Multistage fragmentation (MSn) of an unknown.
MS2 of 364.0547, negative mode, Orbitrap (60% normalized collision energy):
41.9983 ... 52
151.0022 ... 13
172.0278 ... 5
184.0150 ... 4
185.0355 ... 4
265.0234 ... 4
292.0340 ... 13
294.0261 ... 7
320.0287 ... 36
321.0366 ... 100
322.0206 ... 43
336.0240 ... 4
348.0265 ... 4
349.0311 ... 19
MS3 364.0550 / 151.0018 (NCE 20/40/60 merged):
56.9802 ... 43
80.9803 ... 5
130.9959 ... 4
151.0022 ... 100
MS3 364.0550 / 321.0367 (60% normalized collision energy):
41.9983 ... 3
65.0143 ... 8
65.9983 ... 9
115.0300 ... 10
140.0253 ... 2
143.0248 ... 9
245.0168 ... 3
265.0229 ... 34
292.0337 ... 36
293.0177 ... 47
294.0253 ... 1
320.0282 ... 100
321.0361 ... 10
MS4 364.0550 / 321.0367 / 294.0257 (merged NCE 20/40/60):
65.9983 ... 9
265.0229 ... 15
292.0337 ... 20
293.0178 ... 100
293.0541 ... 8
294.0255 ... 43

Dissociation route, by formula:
C19H11FN3O2S-, minus C11H7N3O2 gives C8H4FS-
adduct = [M-H]-
formula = C19H12FN3O2S
name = Afizagabar
smiles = CC1=NN=C(c2cc3c(F)cccc3s2)c2cc3oc(=O)[nH]c3cc2C1
